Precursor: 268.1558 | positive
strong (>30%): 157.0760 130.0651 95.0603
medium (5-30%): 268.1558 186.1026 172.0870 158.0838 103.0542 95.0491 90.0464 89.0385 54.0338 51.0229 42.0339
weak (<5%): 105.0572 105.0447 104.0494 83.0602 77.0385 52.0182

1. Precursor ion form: [M+H]+
2. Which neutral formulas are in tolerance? C15H17N5 (+0.5 ppm), C11H22FNO5 (+1.2 ppm), C12H26FNS2 (-2.0 ppm), C7H21N7O2S (+2.9 ppm), C12H18FN5O (-3.8 ppm)
3. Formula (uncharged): C15H17N5
4. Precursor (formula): C15H18N5+
5. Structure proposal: Cn1ccnc1CNCc1ccc(-n2ccnc2)cc1
6. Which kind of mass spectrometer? Orbitrap ID-X, MSn scans merged into one pseudo-MS2
7. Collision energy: stepped or merged NCE 20/30/40/60
